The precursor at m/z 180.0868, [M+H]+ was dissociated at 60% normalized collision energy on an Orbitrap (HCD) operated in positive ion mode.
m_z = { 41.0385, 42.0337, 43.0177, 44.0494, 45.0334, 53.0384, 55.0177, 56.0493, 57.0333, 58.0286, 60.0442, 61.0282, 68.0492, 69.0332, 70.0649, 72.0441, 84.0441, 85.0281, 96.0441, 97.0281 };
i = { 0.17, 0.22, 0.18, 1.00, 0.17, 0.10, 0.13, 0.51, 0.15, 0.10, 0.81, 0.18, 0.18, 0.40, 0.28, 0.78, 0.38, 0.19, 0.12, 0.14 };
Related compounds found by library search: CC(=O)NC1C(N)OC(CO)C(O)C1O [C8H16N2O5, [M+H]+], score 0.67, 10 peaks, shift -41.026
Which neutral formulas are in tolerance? C6H13NO5 (+0.8 ppm), C7H17NS2 (-4.0 ppm)
Anyone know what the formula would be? C6H13NO5
Fragment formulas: 72.0441 C3H6NO+, 69.0332 C4H5O+, 60.0442 C2H6NO+, 56.0493 C3H6N+, 44.0494 C2H6N+
Which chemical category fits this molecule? Organic oxygen compounds > Organooxygen compounds > Carbohydrates and carbohydrate conjugates
Natural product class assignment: Carbohydrates; Aminosugars and aminoglycosides; Aminosugars
2D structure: NC(C=O)C(O)C(O)C(O)CO
Common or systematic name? 2-Amino-2-deoxymannose
Organisms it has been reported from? Escherichia coli
